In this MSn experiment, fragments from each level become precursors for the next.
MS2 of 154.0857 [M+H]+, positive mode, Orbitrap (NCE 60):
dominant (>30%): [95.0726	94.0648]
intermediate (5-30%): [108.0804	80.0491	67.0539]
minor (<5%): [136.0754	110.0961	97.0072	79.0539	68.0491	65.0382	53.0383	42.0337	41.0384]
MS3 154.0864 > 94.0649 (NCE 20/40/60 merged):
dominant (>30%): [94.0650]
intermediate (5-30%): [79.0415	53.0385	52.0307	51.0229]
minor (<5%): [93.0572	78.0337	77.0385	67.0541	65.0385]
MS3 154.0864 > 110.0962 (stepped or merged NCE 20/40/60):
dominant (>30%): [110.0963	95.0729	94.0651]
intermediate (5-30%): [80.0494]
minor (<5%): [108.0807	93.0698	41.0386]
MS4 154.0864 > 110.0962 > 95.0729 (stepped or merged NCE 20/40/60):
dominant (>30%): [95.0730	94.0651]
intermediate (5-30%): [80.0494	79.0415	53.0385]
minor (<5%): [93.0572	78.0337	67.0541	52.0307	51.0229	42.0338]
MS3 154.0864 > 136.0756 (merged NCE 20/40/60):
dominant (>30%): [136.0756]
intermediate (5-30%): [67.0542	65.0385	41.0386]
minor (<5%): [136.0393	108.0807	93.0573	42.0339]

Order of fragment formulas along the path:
C8H12NO2+ -(C2H4O2)-> C6H8N+
C8H12NO2+ -(CO2)-> C7H12N+ -(CH3)-> C6H9N+
C8H12NO2+ -(H2O)-> C8H10NO+
{"formula": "C8H11NO2", "smiles": "Cc1cc(C(=O)O)c(C)n1C", "name": "1,2,5-trimethyl-1H-pyrrole-3-carboxylic acid"}
